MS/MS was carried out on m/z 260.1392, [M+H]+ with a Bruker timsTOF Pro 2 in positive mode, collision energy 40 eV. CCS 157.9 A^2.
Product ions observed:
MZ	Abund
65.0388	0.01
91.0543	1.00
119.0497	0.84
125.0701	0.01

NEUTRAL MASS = 259.1321
FORMULA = C14H17N3O2
FRAGMENTS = 119.0497 C8H7O+; 91.0543 C7H7+
GROUPS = amide, benzene ring
SMILES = Cc1noc(C(C)(C)NC(=O)c2ccccc2C)n1
NAME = 2-methyl-N-[2-(3-methyl-1,2,4-oxadiazol-5-yl)propan-2-yl]benzamide
